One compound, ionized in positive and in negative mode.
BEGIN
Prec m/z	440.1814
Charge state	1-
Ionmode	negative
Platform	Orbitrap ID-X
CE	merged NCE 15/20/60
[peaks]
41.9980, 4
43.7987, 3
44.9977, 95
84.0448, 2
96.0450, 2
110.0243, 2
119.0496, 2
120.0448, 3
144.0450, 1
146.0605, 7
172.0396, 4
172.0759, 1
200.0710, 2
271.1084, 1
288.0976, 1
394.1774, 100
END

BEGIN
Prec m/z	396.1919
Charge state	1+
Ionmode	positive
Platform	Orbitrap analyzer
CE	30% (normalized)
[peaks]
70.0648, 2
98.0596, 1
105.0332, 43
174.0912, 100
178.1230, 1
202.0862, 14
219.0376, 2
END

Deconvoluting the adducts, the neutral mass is 395.1832 from 440.1814 as [M+HCOO]-, 395.1846 from 396.1919 as [M+H]+.
formula: C22H25N3O4
fragments: from the [M+H]+ precursor, 202.0862 C12H12NO2+; 174.0912 C11H12NO+; 105.0332 C7H5O+
smiles: O=C(NC1CCN(C(=O)c2ccoc2)CC1)C1CCCN1C(=O)c1ccccc1
